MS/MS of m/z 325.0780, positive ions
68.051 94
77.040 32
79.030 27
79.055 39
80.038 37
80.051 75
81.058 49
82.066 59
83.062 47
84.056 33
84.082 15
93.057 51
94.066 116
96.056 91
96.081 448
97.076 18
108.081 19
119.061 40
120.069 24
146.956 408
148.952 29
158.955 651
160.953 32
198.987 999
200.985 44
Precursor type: [M+H]+
Neutral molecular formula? C12H17BrN6
Functional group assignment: tertiary amine; piperidine; pyrazole; aryl bromide
SMILES: Cn1nncc1CN1CCC(n2cc(Br)cn2)CC1
Instrument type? Bruker timsTOF Pro 2
Collision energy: 60 eV
CCS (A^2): 169.1
